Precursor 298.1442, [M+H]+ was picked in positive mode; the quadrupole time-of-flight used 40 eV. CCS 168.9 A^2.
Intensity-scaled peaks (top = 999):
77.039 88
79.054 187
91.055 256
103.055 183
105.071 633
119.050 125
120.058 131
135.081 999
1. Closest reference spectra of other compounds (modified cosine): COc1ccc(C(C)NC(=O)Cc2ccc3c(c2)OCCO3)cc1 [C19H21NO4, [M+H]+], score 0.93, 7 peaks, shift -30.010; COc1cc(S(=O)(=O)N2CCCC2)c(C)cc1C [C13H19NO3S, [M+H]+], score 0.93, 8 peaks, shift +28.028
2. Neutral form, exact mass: 297.1365
3. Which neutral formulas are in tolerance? C18H19NO3 (+1.4 ppm), C12H21F2NO5 (-6.2 ppm), C11H16FN7O2 (+6.6 ppm), C12H24ClNO5 (+8.8 ppm); 27 CHNOPSFCl formulas within 10 ppm
4. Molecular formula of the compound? C18H19NO3
5. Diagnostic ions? 91.055 = benzyl/tropylium; 77.039 = phenyl
6. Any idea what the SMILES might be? COc1ccc(CCNC(=O)C2Cc3ccccc3O2)cc1
